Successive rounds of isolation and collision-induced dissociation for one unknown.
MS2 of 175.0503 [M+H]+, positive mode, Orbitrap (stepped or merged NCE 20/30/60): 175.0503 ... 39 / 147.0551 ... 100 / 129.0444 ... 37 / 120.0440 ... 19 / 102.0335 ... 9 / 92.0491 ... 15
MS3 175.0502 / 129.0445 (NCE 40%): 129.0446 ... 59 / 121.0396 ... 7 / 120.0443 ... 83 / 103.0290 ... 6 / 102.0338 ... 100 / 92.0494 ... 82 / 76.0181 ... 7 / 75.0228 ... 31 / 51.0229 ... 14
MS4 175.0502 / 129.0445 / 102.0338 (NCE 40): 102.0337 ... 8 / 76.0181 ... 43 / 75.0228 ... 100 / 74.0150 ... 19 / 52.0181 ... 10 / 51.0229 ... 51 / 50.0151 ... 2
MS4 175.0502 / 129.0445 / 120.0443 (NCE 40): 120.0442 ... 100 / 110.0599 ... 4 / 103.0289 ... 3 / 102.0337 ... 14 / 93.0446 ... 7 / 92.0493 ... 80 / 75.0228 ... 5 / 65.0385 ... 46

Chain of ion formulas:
C9H7N2O2+, minus CH2O2 gives C8H5N2+, minus CHN gives C7H4N+
FORMULA: C9H6N2O2
SMILES: O=C(O)c1ccc2cccnc2n1
